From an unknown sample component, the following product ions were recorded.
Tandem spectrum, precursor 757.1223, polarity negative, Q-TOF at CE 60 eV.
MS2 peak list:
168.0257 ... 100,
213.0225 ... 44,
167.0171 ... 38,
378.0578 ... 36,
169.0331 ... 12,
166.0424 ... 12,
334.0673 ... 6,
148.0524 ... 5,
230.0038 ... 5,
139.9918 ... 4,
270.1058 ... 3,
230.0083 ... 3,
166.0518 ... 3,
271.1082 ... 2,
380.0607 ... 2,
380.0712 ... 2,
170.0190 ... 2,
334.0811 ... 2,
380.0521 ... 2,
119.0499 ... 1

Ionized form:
[2M-H]-
Molecular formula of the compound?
C18H18ClNO4S
Inferred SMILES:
O=C(O)CCc1ccc(S(=O)(=O)N2CCCc3cc(Cl)ccc32)cc1
